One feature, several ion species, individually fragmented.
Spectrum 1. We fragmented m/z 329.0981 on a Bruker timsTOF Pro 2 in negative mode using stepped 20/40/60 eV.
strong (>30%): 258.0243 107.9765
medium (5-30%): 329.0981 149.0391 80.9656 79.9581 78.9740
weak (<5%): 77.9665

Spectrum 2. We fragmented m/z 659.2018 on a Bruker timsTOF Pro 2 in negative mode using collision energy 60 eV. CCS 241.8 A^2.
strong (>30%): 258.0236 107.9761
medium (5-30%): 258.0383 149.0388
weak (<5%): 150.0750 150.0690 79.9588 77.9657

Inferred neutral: 330.1054 from 329.0981 as [M-H]-, 330.1045 from 659.2018 as [2M-H]-
Formula: C14H19FN2O4S
Fragments: from the [M-H]- precursor, 258.0243 C10H9FNO4S-, 149.0391 C4H9N2O2S-, 79.9581 O3S-, 78.9740 HNO2S-, 77.9665 NO2S-
Smiles: O=C(O)C(CNS(=O)(=O)N1CCCC1)Cc1cccc(F)c1
Name: 2-[(3-fluorophenyl)methyl]-3-[(pyrrolidine-1-sulfonyl)amino]propanoic acid
